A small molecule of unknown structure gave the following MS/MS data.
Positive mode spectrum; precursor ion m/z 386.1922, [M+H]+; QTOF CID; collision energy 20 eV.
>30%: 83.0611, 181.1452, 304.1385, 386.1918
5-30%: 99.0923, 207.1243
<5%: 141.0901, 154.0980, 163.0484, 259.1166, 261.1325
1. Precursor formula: C16H23F3N7O+
2. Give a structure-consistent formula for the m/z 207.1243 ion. C10H15N4O+
3. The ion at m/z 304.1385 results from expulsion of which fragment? C4H6N2
4. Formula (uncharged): C16H22F3N7O
5. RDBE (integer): 8
6. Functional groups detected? tertiary amine; urea; piperazine; imidazole; pyrazole; trifluoromethyl
7. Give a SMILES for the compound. CN1CCN(C(=O)NCc2cn(C)nc2C(F)(F)F)CC1c1nccn1C
